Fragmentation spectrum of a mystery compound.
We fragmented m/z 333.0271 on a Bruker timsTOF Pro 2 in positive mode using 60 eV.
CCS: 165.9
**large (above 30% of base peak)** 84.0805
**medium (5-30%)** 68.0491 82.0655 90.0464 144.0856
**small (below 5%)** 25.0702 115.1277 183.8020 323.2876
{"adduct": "[M+H]+", "neutral_mass": "332.0194", "precursor_ion": "C12H18BrN2O2S+", "formula": "C12H17BrN2O2S", "smiles": "Cc1cccc(S(=O)(=O)NC(CN)C2CC2)c1Br"}
